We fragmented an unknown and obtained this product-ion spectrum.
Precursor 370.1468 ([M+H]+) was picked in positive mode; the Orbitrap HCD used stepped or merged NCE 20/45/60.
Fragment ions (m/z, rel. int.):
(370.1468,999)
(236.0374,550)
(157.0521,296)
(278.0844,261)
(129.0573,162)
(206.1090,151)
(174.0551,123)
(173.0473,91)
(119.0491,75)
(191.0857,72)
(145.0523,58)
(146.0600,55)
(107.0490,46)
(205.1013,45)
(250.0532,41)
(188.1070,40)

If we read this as [M+H]+, the neutral should be 370.1468 - 1.0073 = 369.1395 Da.
There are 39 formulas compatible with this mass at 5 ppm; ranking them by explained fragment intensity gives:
C21H23NO3S -0.9 ppm, 100%
C16H18F3N5O2 -4.7 ppm, 94%
C19H17F2N5O -1.6 ppm, 90%
C13H19N7O6 -0.4 ppm, 87%
Most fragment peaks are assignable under C21H23NO3S, so it is kept (-0.9 ppm, RDBE 11).
Working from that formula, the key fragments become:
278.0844 C14H16NO3S+, loss of C7H8
250.0532 C12H12NO3S+, loss of C9H12
236.0374 C11H10NO3S+, loss of C10H14
206.1090 C16H14+, loss of C5H10NO3S
205.1013 C16H13+, loss of C5H11NO3S
191.0857 C15H11+, loss of C6H13NO3S
107.0490 C7H7O+, loss of C14H17NO2S
Substructures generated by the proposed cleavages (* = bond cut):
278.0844 *C1=C(c2ccc(S(C)(=O)=O)cc2)CN(CCC)C1=O
250.0532 *CN1CC(c2ccc(S(C)(=O)=O)cc2)=C(*)C1=O
236.0374 *C1=C(c2ccc(S(C)(=O)=O)cc2)CN(*)C1=O
Answer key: Imrecoxib (C21H23NO3S); SMILES CCCN1CC(c2ccc(S(C)(=O)=O)cc2)=C(c2ccc(C)cc2)C1=O
